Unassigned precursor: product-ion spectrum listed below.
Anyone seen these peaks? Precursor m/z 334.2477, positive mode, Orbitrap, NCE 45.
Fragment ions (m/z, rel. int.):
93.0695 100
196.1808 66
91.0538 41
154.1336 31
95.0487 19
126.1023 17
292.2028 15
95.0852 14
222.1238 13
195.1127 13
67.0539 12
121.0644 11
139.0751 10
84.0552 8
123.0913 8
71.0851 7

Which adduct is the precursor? [M+H]+. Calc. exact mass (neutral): 333.2416. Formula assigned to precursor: C19H32N3O2+. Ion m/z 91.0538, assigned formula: C7H7+. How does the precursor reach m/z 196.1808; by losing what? C8H10O2. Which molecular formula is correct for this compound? C19H31N3O2. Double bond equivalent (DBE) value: 6. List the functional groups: amide; pyrazole. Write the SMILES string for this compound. c1(NC(=O)C2CC23CCOCC3)cnn(CCC(C)C)c1C(C)C.
